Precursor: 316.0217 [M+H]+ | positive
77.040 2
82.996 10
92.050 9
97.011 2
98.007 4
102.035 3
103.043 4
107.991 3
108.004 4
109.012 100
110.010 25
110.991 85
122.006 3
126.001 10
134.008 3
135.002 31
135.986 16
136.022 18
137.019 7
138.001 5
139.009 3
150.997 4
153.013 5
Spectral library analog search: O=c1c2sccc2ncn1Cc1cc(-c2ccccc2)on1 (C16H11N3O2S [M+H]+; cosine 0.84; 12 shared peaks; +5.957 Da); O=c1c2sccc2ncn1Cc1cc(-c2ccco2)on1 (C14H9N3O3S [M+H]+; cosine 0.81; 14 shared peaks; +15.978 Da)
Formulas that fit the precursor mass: C11H10FN3O3S2 (-1.1 ppm), C14H9N3O2S2 (+2.6 ppm), C6H13F3NO6PS (-2.9 ppm), C10H6F5NO5 (-7.0 ppm); 77 CHNOPSFCl formulas within 10 ppm
Provide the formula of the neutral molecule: C14H9N3O2S2
Record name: 3-{[5-(thiophen-2-yl)-1,2-oxazol-3-yl]methyl}-3H,4H-thieno[3,2-d]pyrimidin-4-one
Inferred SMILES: O=c1c2sccc2ncn1Cc1cc(-c2cccs2)on1
Which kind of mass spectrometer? Bruker timsTOF Pro 2
CE: 60 eV
Collision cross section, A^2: 173.5
